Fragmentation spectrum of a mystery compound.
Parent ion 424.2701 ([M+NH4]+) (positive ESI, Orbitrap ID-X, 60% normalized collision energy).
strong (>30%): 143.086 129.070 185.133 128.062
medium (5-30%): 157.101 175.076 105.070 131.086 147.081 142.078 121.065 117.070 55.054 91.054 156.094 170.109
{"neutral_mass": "406.2355", "precursor_ion": "C23H38NO6+", "fragments": "185.133 C14H17+; 143.086 C11H11+; 129.070 C10H9+", "formula": "C23H34O6", "rdbe": "7", "class": "Terpene lactones", "groups": "ester, lactone", "smiles": "O1C(=O)C(=C)C2C1CC(C)=C(C(C)CCCOC(C)=O)C2OC(=O)CC(C)CC"}
